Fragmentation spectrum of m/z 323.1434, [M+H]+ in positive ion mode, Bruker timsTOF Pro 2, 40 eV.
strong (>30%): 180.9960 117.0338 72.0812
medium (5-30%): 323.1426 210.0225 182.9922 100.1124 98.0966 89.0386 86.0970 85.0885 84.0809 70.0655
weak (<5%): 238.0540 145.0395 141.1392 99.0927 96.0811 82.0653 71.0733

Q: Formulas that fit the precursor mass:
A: C16H22N2O3S (+3.1 ppm), C13H21ClF2N4O (-3.3 ppm), C9H22F3N4O3P (-6.3 ppm); 44 CHNOPSFCl formulas within 10 ppm
Q: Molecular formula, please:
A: C16H22N2O3S
Q: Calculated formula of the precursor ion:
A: C16H23N2O3S+
Q: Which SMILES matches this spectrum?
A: c1cc2cccc(S(=O)(=O)N3CCCN(C)CC3CC)c2o1
Q: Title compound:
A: 1-(1-benzofuran-7-sulfonyl)-2-ethyl-4-methyl-1,4-diazepane
